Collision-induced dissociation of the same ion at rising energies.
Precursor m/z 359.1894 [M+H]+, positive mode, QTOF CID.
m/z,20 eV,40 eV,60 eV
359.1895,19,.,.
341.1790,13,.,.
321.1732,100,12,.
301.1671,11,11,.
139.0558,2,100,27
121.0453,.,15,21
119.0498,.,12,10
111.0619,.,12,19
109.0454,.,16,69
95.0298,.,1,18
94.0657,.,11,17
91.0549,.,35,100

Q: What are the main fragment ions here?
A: 341.1790 C16H23F2N4O2+, 139.0558 C8H8FO+, 121.0453 C8H6F+, 109.0454 C7H6F+, 95.0298 C3H5F2O+, 94.0657 C6H8N+
Q: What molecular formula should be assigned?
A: C16H24F2N4O3
Q: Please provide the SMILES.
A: COC1CN(C(=O)C(F)(F)C2(O)CCCCC2)CC1c1cn(C)nn1
